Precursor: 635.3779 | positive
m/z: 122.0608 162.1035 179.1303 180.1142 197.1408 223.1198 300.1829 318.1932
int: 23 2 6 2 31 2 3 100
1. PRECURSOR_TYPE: [2M+H]+
2. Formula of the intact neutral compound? C16H23N5O2
3. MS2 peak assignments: 318.1932 C16H24N5O2+, 197.1408 C9H17N4O+, 122.0608 C7H8NO+
4. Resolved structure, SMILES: C1(O)CC(c2nncn2C)CC1CNC(=O)c1cc[nH]c1CC
5. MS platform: Bruker timsTOF Pro 2
6. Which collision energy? 20/40/60 eV combined
7. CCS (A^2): 247.0
